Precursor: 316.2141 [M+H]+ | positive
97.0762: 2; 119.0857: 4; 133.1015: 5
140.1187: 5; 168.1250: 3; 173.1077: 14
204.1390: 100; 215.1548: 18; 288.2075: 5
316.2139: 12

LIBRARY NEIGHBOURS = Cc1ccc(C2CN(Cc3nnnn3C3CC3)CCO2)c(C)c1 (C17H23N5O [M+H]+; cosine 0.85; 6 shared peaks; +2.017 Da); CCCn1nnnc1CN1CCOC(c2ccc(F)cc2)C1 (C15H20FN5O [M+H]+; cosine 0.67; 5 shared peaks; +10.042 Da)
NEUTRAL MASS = 315.2059
CANDIDATE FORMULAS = C14H26FN5O2 (-0.7 ppm), C9H27ClFN9 (+2.0 ppm), C15H30N3O2P (-2.3 ppm), C17H25N5O (+2.9 ppm), C12H25F4N5 (+7.0 ppm); 10 CHNOPSFCl formulas within 10 ppm
FORMULA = C17H25N5O
FRAGMENTS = 204.1390 C13H18NO+, 133.1015 C10H13+, 119.0857 C9H11+
NAME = 2-(2,4-dimethylphenyl)-4-[(1-propyl-1H-1,2,3,4-tetrazol-5-yl)methyl]morpholine
SMILES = Cc1cc(C)ccc1C1CN(Cc2nnnn2CCC)CCO1
INSTRUMENT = Bruker timsTOF Pro 2
COLLISION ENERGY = 20 eV
CCS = 177.7
